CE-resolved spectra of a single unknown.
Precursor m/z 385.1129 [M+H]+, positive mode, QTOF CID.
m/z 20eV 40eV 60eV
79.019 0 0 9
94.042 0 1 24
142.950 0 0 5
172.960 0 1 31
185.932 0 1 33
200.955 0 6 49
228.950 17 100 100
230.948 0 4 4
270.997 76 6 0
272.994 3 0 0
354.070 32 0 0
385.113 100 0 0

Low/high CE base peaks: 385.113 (C17H26BrN2O3+) / 228.950 (C8H6BrO3+).
Q: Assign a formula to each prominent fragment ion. 354.070 C16H21BrNO3+; 270.997 C11H12BrO3+; 228.950 C8H6BrO3+; 200.955 C7H6BrO2+; 172.960 C6H6BrO+; 94.042 C6H6O+
What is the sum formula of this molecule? C17H25BrN2O3
Identify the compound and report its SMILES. CCCOc1c(Br)cc(C(=O)N2CCCC(NC)C2)cc1OC
